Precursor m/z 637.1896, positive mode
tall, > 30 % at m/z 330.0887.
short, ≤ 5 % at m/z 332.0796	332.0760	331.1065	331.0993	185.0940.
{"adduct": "[2M+Na]+", "neutral_mass": "307.0991", "formula": "C14H17N3O3S", "smiles": "CC1CN(Cc2csc(-c3ccoc3)n2)CC(C(N)=O)O1", "instrument": "Bruker timsTOF Pro 2", "collision_energy": "60 eV", "ccs": "221.5"}
